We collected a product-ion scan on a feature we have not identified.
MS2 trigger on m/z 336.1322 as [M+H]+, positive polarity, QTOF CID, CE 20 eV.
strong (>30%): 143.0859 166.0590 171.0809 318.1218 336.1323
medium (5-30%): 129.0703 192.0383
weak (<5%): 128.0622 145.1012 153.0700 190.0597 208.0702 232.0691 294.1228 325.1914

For [M+H]+ the neutral molecule weighs 336.1322 - 1.0073 = 335.1249.
formula_candidates=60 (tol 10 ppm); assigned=C17H16F3N3O; error=+1.1 ppm; rdbe=10
Given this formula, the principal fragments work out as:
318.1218 C17H15F3N3+, loss of water (H2O)
208.0702 C7H9F3N3O+, loss of C10H8
192.0383 C6H5F3N3O+, loss of C11H12
171.0809 C12H11O+, loss of C5H6F3N3
166.0590 C5H7F3N3+, loss of C12H10O
143.0859 C11H11+, loss of C6H6F3N3O
129.0703 C10H9+, loss of C7H8F3N3O
Fragment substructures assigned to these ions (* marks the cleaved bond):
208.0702 *C(*)C(=O)Nc1ccn(CC(F)(F)F)n1
192.0383 *C(=O)Nc1ccn(CC(F)(F)F)n1
171.0809 *C(=O)C1CC12CCc1ccccc12
166.0590 *Nc1ccn(CC(F)(F)F)n1
The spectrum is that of N-[1-(2,2,2-trifluoroethyl)-1H-pyrazol-3-yl]-2',3'-dihydrospiro[cyclopropane-1,1'-indene]-3-carboxamide, C17H16F3N3O, SMILES c12ccccc1C1(CC2)CC1C(=O)Nc1ccn(CC(F)(F)F)n1.
